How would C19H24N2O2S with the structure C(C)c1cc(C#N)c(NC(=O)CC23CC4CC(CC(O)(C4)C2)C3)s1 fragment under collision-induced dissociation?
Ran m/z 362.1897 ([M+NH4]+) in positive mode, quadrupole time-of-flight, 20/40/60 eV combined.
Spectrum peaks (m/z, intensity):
>30%: 133.1018 [C10H13+] / 327.1546 [C19H23N2OS+]
5-30%: 91.0551 [C7H7+] / 105.0706 [C8H9+] / 153.0489 [C7H9N2S+] / 345.1641 [C19H25N2O2S+]
<5%: 175.1125 [C12H15O+]
Collision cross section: 189.2
